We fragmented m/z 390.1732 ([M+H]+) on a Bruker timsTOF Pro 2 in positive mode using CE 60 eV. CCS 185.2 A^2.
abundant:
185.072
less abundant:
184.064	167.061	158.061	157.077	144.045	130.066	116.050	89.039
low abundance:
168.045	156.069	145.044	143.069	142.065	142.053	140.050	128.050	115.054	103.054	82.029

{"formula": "C22H20FN5O", "name": "N-{2-[1-(4-fluorophenyl)-1H-pyrazol-3-yl]ethyl}-2-(3-methyl-1H-pyrazol-1-yl)benzamide", "smiles": "Cc1ccn(-c2ccccc2C(=O)NCCc2ccn(-c3ccc(F)cc3)n2)n1"}
